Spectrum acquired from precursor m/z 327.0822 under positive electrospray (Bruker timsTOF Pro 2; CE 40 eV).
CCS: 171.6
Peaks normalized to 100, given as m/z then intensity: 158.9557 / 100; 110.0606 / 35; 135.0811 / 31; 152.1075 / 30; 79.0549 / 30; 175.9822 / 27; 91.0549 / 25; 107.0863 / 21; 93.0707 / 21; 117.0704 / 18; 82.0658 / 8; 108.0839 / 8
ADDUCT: [M+H]+
FORMULA: C13H19BrN4O
SMILES: NC1CCC2(CC1)CC2C(=O)NCc1[nH]ncc1Br
